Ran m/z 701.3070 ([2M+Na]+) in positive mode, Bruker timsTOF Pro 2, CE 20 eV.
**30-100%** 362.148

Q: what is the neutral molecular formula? C19H21N3O3
